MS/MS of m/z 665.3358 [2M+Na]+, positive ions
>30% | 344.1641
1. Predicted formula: C21H23NO2
2. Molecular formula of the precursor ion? C42H46N2NaO4+
3. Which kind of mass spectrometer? Bruker timsTOF Pro 2
4. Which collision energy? 40 eV
5. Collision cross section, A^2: 275.0
